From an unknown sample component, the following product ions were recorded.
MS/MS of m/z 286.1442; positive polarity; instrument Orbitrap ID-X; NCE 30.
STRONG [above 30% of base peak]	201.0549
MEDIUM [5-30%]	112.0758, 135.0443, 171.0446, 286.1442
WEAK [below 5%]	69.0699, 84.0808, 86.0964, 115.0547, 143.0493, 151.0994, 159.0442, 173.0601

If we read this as [M+H]+, the neutral should be 286.1442 - 1.0073 = 285.1369 Da.
Only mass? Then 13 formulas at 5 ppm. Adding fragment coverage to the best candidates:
C9H21ClFN5O2 +0.5 ppm, 80%
C8H21FN5O3P +1.1 ppm, 86%
C17H19NO3 +1.5 ppm, 100%
C15H21F2NS +2.3 ppm, 71%
C7H17F2N7O3 +2.9 ppm, 93%
Preferred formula C17H19NO3 -- +1.5 ppm, RDBE 9, strongest fragment support.
Explaining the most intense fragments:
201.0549 C12H9O3+, loss of piperidine (C5H11N)
173.0601 C11H9O2+, loss of C6H11NO
171.0446 C11H7O2+, loss of C6H13NO
143.0493 C10H7O+, loss of C7H13NO2
135.0443 C8H7O2+, loss of C9H13NO
112.0758 C6H10NO+, loss of C11H10O2
69.0699 C5H9+, loss of C12H11NO3
Possible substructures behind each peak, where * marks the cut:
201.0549 *C(=O)C=CC=Cc1ccc2c(c1)OCO2
173.0601 *C=CC=Cc1ccc2c(c1)OCO2
171.0446 *C=CC=Cc1ccc2c(c1)OCO2
112.0758 *C(=O)N1CCCCC1
The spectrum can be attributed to piperine, C17H19NO3, O=C(C=CC=Cc1ccc2c(c1)OCO2)N1CCCCC1.
Natural-product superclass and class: Alkaloids / Lysine alkaloids / Piperidine alkaloids
From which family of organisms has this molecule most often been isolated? Piperaceae
